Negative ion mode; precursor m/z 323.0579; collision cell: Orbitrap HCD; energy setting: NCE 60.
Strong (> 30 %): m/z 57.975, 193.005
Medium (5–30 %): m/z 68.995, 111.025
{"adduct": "[M-H]-", "neutral_mass": "324.0657", "formula": "C14H11F3N4S", "groups": "thioether, benzene ring, imidazole, pyrimidine, trifluoromethyl", "smiles": "Cc1cc(C(F)(F)F)nc(SCc2nc3ccccc3[nH]2)n1"}
